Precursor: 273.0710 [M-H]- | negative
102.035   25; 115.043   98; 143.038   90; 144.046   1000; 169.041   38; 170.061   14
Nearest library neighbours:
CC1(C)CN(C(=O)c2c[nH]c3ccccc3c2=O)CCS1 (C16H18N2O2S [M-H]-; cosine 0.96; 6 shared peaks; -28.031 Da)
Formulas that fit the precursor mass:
C14H14N2O2S (+2.5 ppm), C11H18ClF3S (+4.7 ppm), C11H13ClF2N4 (-5.1 ppm), C8H16F2N2O4S (-5.9 ppm); 40 CHNOPSFCl formulas within 10 ppm
So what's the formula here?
C14H14N2O2S
Label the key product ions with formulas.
169.041 C10H5N2O-; 144.046 C9H6NO-; 143.038 C9H5NO-; 115.043 C8H5N-
Substructures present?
amide; thioether; benzene ring; pyridine
Top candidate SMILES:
O=C(c1c[nH]c2ccccc2c1=O)N1CCSCC1
MS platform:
Bruker timsTOF Pro 2
Collision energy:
60 eV
